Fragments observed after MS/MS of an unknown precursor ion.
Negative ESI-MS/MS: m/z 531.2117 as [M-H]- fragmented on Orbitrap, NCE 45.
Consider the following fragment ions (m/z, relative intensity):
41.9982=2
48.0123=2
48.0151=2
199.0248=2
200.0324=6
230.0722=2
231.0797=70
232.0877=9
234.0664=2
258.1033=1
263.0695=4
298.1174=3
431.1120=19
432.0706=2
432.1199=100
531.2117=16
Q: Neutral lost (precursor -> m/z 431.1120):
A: C5H12N2
Q: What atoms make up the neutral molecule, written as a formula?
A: C29H27F3N6O
Q: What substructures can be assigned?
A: amide, tertiary amine, benzene ring, piperazine, imidazole, trifluoromethyl, alkyne
Q: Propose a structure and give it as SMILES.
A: Cc1ccc(C(=O)Nc2ccc(CN3CCN(C)CC3)c(C(F)(F)F)c2)cc1C#Cc1cnc2cccnn12
Q: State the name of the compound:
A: Ponatinib
